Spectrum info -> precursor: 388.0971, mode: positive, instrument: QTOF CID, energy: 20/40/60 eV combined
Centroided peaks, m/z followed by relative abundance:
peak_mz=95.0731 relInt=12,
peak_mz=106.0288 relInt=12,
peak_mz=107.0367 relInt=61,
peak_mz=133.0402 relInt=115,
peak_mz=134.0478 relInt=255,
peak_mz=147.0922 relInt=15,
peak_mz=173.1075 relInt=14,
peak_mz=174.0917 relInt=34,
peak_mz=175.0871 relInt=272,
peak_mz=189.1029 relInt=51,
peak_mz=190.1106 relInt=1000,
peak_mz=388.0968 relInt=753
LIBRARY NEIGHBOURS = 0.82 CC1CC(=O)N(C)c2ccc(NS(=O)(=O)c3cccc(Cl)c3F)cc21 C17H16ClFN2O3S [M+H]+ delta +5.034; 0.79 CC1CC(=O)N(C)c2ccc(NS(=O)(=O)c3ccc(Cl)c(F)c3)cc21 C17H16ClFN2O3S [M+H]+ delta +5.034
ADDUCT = [M+H]+
FORMULA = C18H17N3O5S
GROUPS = aniline nitrogen; sulfonamide; benzene ring
SMILES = CC(C)(C)c1nc2cc(NS(=O)(=O)c3ccc4[nH]c(=O)oc4c3)ccc2o1
